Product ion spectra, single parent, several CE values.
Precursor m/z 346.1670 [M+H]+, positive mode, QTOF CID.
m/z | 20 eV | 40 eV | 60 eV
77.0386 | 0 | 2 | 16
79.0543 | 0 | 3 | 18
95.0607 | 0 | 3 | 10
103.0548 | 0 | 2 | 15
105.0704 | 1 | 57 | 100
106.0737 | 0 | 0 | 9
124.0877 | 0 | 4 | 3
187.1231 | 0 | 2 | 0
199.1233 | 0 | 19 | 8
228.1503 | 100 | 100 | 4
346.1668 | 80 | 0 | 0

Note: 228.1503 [C14H18N3+] is the top peak at low CE, replaced by 105.0704 [C8H9+] once the energy is high.
fragments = 228.1503 C14H18N3+, 199.1233 C13H15N2+, 105.0704 C8H9+, 103.0548 C8H7+, 79.0543 C6H7+, 77.0386 C6H5+
formula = C20H19N5O
smiles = N#Cc1c[nH]c(C(=O)N2CCc3c(ncn3CCc3ccccc3)C2)c1
name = 5-[1-(2-phenylethyl)-1H,4H,5H,6H,7H-imidazo[4,5-c]pyridine-5-carbonyl]-1H-pyrrole-3-carbonitrile
